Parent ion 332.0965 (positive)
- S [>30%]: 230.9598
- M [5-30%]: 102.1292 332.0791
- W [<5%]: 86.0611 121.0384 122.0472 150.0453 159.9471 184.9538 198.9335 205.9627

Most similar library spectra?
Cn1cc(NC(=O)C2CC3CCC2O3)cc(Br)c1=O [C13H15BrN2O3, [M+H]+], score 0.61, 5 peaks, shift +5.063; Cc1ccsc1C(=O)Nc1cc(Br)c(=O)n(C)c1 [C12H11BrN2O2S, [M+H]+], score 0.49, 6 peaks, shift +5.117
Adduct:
[M+H]+
Neutral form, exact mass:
331.0890
Which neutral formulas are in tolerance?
C14H18FNO5S (+0.8 ppm), C12H15ClF5N3 (+5.3 ppm), C12H17F4NO3S (+8.1 ppm), C10H20ClFN3O4P (+8.5 ppm); 62 CHNOPSFCl formulas within 10 ppm
Which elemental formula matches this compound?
C14H18FNO5S
What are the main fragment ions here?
86.0611 C4H8NO+
Proposed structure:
COCC1(C(=O)O)CCCN1S(=O)(=O)Cc1ccccc1F
Library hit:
1-[(2-fluorophenyl)methanesulfonyl]-2-(methoxymethyl)pyrrolidine-2-carboxylic acid
Instrument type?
Bruker timsTOF Pro 2
Collision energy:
stepped 20/40/60 eV
CCS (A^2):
172.1
